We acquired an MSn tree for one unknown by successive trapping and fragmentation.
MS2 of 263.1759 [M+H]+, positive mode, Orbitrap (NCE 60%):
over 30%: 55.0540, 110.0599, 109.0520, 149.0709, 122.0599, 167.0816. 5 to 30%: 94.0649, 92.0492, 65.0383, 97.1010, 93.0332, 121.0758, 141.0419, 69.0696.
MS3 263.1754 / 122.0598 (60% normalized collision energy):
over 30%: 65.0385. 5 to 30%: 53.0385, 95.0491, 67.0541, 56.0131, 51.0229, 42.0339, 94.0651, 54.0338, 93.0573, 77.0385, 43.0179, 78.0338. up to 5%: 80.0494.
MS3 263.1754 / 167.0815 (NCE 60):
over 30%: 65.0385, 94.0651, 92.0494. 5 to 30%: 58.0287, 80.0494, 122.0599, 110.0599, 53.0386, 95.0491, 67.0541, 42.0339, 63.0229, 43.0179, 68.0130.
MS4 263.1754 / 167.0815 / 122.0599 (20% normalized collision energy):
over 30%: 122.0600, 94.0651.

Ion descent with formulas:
C15H23N2O2+, minus C7H12 gives C8H11N2O2+, minus CH3NO gives C7H8NO+
What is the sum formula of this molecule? C15H22N2O2
Deduced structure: Cc1cc(C(=O)N(C)CC2CCCCC2)cc(=O)[nH]1
